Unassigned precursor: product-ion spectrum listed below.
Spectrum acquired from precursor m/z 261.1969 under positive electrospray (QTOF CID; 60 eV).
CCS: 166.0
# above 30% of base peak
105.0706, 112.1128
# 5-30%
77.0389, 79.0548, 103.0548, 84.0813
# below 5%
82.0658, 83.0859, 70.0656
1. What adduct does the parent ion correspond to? [M+H]+
2. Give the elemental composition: C16H24N2O
3. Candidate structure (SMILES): Cc1ccc(CC(=O)NCC2(C)CCNCC2)cc1
4. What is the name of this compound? 2-(4-methylphenyl)-N-[(4-methylpiperidin-4-yl)methyl]acetamide
